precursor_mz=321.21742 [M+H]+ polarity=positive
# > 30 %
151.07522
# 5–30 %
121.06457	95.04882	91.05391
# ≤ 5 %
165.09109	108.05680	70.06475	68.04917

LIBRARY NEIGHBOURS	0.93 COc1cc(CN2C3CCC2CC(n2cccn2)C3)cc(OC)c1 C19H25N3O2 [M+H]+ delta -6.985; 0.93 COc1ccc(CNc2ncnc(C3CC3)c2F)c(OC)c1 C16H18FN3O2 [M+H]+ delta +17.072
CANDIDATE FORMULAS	C18H28N2O3 (+0.5 ppm), C16H30F2N2S (+1.1 ppm), C12H29N6O2P (+3.7 ppm); 7 CHNOPSFCl formulas within 5 ppm
FORMULA	C18H28N2O3
SMILES	COc1cc(CN2CCC(C(=O)NC(C)(C)C)C2)cc(OC)c1
INSTRUMENT	Orbitrap ID-X
COLLISION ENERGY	NCE 60%
